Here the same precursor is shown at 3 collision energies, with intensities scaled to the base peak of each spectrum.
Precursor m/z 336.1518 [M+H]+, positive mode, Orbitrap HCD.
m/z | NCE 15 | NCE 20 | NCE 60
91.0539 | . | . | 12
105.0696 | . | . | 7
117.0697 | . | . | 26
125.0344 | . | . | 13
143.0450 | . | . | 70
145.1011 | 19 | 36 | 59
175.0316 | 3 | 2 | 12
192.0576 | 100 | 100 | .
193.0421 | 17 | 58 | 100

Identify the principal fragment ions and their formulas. 192.0576 C6H8F2N3O2+, 175.0316 C6H5F2N2O2+, 145.1011 C11H13+, 125.0344 C5H5N2O2+, 117.0697 C9H9+, 91.0539 C7H7+
Q: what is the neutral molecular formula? C17H19F2N3O2
Deduced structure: Cn1nc(C(=O)NC2(C)CCCc3ccccc32)cc1OC(F)F
